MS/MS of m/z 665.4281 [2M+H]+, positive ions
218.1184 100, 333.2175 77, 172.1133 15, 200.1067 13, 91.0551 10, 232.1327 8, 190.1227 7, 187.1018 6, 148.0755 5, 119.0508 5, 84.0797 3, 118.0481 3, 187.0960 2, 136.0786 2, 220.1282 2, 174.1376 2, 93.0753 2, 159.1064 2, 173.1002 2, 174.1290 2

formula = C19H28N2O3
fragments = 187.1018 C12H13NO+, 172.1133 C12H14N+, 119.0508 C8H7O+, 91.0551 C7H7+
smiles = CC1CN(Cc2ccc(C(=O)N3CCCC3CO)cc2)CC(C)O1
instrument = Bruker timsTOF Pro 2
collision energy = 60 eV
ccs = 264.0
